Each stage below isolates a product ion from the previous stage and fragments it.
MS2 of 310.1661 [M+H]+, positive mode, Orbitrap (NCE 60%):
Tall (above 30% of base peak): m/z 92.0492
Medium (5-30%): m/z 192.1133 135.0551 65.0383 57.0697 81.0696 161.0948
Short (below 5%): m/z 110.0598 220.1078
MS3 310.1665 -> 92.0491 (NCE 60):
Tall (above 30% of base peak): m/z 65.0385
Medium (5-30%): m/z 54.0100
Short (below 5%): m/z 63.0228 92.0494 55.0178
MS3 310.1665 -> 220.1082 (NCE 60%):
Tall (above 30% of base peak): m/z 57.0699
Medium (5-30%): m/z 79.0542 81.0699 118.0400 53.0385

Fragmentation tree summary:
C17H20N5O+ -(C11H14N4O)-> C6H6N+
{"formula": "C17H19N5O", "name": "7-TERT-BUTYL-N-[(PYRIDIN-3-YL)METHYL]PYRAZOLO[1,5-A]PYRIMIDINE-5-CARBOXAMIDE", "smiles": "CC(C)(C)c1cc(C(=O)NCc2cccnc2)nc2ccnn12"}
